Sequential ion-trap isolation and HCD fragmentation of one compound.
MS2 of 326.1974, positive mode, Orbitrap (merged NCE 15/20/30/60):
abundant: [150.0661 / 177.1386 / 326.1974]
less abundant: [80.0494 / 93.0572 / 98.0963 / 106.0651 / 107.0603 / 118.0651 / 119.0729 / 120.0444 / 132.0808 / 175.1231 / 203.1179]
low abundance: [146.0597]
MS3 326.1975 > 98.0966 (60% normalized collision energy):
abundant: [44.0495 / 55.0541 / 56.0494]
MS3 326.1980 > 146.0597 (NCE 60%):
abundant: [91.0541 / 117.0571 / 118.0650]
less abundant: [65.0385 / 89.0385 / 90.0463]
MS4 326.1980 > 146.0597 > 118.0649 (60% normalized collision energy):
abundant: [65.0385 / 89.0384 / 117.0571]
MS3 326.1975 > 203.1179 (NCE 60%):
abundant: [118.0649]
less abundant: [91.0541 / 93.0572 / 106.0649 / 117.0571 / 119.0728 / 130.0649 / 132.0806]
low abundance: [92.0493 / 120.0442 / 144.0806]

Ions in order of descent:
C18H24N5O+ -(C12H12N4O)-> C6H12N+
C18H24N5O+ -(C9H16N4)-> C9H8NO+ -(CO)-> C8H8N+
C18H24N5O+ -(C6H9N3)-> C12H15N2O+
Q: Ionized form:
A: [M+H]+
Q: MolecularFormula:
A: C18H23N5O
Q: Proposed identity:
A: N-[(2-methylpyrimidin-4-yl)methyl]-2-(pyridin-4-yl)azepane-1-carboxamide
Q: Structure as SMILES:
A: Cc1nccc(CNC(=O)N2CCCCCC2c2ccncc2)n1
